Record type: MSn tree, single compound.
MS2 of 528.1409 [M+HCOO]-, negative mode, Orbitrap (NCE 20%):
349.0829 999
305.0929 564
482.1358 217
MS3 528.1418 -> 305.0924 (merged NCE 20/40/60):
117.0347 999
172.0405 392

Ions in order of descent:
C28H22N3O8- -(C10H9NO5)-> C18H13N2O3-
FORMULA	C27H21N3O6
SMILES	C(NC(=O)Cn1c(=O)n(Cc2ccc3c(c2)OCO3)c(=O)c2oc3ccccc3c21)c1ccccc1
